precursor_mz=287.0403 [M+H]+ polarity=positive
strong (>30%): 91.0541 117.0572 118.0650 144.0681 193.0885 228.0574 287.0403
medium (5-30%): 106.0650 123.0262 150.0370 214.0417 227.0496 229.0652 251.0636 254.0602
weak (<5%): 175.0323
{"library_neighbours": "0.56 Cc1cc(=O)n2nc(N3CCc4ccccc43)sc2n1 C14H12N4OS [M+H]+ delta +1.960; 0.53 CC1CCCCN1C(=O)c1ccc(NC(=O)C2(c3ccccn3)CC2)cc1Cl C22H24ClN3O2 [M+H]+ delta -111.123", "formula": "C15H11ClN2S", "fragments": "251.0636 C15H11N2S+; 175.0323 C9H7N2S+", "neutral_losses": "ClH (hydrogen chloride) to 251.0636", "smiles": "S=c1[nH]cc(-c2ccccc2)n1-c1cccc(Cl)c1", "instrument": "Orbitrap ID-X", "collision_energy": "NCE 45"}
